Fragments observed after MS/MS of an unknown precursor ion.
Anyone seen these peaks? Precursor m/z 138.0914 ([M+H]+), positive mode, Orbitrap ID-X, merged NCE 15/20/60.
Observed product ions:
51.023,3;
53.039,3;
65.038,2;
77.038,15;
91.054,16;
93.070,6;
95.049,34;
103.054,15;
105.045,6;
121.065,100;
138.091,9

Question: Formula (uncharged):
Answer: C8H11NO
Question: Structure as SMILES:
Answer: NCCc1cccc(O)c1
Question: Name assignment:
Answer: m-Tyramine
